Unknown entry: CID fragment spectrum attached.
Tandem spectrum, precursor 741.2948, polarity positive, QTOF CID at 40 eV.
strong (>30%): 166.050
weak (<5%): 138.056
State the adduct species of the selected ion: [2M+H]+. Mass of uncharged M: 370.1441. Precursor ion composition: C38H39F2N8O6+. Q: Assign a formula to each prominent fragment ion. 166.050 C8H8NO3+. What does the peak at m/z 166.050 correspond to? C8H8NO3+. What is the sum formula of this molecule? C19H19FN4O3. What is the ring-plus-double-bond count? 12. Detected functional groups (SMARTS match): amide; aniline nitrogen; nitrile; benzene ring; pyridine; piperazine; aryl fluoride. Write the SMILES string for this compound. Cc1cc(O)cc(=O)n1CC(=O)N1CCN(c2ccc(C#N)cc2F)CC1.
